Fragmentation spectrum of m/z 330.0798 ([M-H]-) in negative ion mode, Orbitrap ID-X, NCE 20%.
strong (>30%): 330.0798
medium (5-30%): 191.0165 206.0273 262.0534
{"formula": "C17H17NO4S", "smiles": "CC(O)(CNS(=O)(=O)c1cccc2ccccc12)c1ccco1"}
